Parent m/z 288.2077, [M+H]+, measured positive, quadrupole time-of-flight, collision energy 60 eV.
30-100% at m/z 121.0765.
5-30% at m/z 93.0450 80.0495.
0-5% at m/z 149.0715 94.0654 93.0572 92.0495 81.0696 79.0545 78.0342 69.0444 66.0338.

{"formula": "C17H25N3O", "smiles": "Cc1nccc(CCC(=O)N2CC3(CCC3)C2C(C)C)n1"}
